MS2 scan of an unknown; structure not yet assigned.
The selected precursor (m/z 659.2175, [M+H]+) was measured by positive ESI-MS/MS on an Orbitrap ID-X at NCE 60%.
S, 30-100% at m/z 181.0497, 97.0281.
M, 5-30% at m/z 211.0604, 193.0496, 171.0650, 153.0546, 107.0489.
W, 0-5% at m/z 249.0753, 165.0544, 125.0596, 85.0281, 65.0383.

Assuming [M+H]+, what neutral mass results? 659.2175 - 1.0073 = 658.2102 Da.
How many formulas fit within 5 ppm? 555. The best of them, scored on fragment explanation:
C34H31F5N2O6 0.0 ppm, 100%
C42H30N2O6 -0.2 ppm, 100%
C24H39ClN4O15 +0.3 ppm, 100%
C35H40Cl2O8 +0.3 ppm, 100%
C29H38O17 -1.0 ppm, 100%
Tie-break: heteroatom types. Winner C29H38O17 (-1.0 ppm, RDBE 11); runner-up C42H30N2O6 needs more element kinds.
Consistent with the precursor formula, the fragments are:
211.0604 C10H11O5+, loss of C19H28O12
193.0496 C10H9O4+, loss of C19H30O13
181.0497 C9H9O4+, loss of C20H30O13
171.0650 C8H11O4+, loss of C21H28O13
153.0546 C8H9O3+, loss of C21H30O14
107.0489 C7H7O+, loss of C22H32O16; hydroxybenzyl
97.0281 C5H5O2+, loss of C24H34O15
What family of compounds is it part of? Tannins / Hydrolyzable tannins
Hence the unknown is COc1cc(C(=O)OCC2(O)COC(OCC3OC(Oc4c(OC)cc(CO)cc4OC)C(O)C(O)C3O)C2O)cc(OC)c1O, corresponding to C29H38O17.
